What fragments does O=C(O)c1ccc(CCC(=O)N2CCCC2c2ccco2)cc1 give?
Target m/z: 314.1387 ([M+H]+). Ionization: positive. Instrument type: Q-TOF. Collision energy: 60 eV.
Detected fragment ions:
[70.065, 61]
[77.039, 100]
[79.055, 16]
[81.034, 6]
[91.055, 49]
[93.070, 12]
[103.055, 47]
[105.071, 21]
[107.050, 14]
[131.050, 12]
[135.045, 7]
